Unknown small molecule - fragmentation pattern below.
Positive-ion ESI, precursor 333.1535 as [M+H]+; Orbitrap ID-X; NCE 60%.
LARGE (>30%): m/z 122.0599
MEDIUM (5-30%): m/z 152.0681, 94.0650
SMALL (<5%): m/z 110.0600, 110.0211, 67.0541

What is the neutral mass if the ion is [M+H]+? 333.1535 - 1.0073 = 332.1462 Da.
Elemental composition C14H19F3N4O2 (+0.6 ppm, RDBE 6), picked from 26 formulas within 5 ppm.
The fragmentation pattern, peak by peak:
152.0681 C6H9F3N+, loss of C8H11N3O2
122.0599 C7H8NO+, loss of C7H12F3N3O
110.0211 C3H3F3N+, loss of C11H17N3O2
94.0650 C6H8N+, loss of C8H12F3N3O2
Proposed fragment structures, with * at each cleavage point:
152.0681 *C1CCN(CC(F)(F)F)C1
122.0599 *Cc1cc(C)c[nH]c1=O
Candidate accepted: Cc1c[nH]c(=O)c(CNC(=O)NC2CCN(CC(F)(F)F)C2)c1, C14H19F3N4O2.
